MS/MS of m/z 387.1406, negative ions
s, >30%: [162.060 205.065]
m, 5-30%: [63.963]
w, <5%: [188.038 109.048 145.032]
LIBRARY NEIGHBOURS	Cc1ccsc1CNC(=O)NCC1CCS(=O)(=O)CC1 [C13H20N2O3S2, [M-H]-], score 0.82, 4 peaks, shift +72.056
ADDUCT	[M+HCOO]-
NEUTRAL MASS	342.1413
CANDIDATE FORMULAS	C15H22N2O7 (-0.9 ppm), C16H23FN2O3S (+3.1 ppm), C19H19F5 (+5.0 ppm), C17H24FO4P (+8.1 ppm); 62 CHNOPSFCl formulas within 10 ppm
FORMULA	C16H23FN2O3S
FRAGMENTS	205.065 C7H13N2O3S-, 188.038 C7H10NO3S-, 162.060 C6H12NO2S-, 109.048 C7H6F-, 63.963 O2S-
RDBE	6
NAME	1-[(1,1-dioxo-1lambda6-thian-4-yl)methyl]-3-[1-(4-fluorophenyl)propan-2-yl]urea
SMILES	CC(Cc1ccc(F)cc1)NC(=O)NCC1CCS(=O)(=O)CC1
INSTRUMENT	Bruker timsTOF Pro 2
COLLISION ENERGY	40 eV
CCS	190.9
